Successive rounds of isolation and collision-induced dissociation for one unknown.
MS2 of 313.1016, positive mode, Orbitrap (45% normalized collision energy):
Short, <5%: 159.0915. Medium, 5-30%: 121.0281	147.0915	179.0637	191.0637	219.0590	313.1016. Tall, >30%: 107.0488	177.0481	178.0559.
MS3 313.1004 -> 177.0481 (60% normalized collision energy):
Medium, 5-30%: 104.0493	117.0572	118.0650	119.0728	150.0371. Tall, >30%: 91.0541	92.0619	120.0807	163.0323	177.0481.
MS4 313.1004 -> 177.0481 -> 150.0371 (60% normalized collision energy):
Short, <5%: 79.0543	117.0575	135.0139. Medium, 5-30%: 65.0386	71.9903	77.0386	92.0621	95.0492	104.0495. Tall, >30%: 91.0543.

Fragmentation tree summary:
C17H17N2O2S+ -(C8H8O2)-> C9H9N2S+ -(CHN)-> C8H8NS+
1. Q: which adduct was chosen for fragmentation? [M+H]+
2. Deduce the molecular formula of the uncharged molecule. C17H16N2O2S
3. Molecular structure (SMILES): Cc1cc2nc(SCC(=O)c3ccc(O)cc3)[nH]c2cc1C
